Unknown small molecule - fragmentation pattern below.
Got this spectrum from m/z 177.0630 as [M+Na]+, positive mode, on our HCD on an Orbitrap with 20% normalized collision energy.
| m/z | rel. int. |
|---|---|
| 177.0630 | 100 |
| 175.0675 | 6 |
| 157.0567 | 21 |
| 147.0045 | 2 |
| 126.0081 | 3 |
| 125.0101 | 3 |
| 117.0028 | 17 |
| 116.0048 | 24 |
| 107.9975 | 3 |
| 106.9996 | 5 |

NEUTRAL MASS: 154.0742
PRECURSOR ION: C7H10N2NaO2+
FRAGMENTS: 125.0101 C6H2N2Na+, 106.9996 C5HNO2+
FORMULA: C7H10N2O2
RDBE: 4
GROUPS: carboxylic acid; pyrazole
SMILES: C(=O)(O)c1cc(CC)n(C)n1
